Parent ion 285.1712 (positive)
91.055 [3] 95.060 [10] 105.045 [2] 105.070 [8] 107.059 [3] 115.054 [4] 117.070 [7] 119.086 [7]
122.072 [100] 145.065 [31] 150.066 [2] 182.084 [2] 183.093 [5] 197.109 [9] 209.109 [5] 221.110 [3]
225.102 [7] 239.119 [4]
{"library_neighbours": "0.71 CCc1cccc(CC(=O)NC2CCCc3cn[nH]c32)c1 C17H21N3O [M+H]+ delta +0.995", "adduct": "[M+H]+", "neutral_mass": "284.1637", "formula": "C16H20N4O", "fragments": "197.109 C13H13N2+; 145.065 C10H9O+; 122.072 C6H8N3+; 105.070 C8H9+; 95.060 C5H7N2+", "smiles": "NCc1cccc(CCC(=O)N2CCc3[nH]ncc3C2)c1", "instrument": "Bruker timsTOF Pro 2", "collision_energy": "40 eV", "ccs": "163.6"}
